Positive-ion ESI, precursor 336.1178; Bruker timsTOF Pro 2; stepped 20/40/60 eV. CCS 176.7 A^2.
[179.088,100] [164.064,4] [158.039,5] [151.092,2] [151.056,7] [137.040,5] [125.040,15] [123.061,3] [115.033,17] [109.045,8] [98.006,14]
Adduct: [M+H]+
Formula: C16H18FN3O2S
Fragments: 179.088 C11H12FO+, 125.040 C7H6FO+, 115.033 C4H7N2S+
Diagnostic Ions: 109.045 = fluorobenzyl
Rdbe: 9
Smiles: CC1(C)CC(NC(=O)NCc2cscn2)c2ccc(F)cc2O1
